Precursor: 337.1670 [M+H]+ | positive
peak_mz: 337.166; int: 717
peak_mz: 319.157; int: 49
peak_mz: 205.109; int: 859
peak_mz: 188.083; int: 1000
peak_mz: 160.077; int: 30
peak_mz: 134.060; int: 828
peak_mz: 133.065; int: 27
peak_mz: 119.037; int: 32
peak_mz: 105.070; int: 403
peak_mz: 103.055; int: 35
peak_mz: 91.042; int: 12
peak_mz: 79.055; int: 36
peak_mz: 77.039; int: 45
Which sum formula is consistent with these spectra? C19H20N4O2
For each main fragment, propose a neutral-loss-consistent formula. 205.109 C10H13N4O+; 188.083 C10H10N3O+; 134.060 C8H8NO+
What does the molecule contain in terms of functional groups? amide; methoxy; benzene ring
Connectivity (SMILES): COc1ccc(-c2nc(CNC(=O)Cc3ccccc3C)n[nH]2)cc1
Assigned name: N-{[5-(4-methoxyphenyl)-1H-1,2,4-triazol-3-yl]methyl}-2-(2-methylphenyl)acetamide
MS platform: Bruker timsTOF Pro 2
Collision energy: stepped 20/40/60 eV
CCS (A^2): 186.8
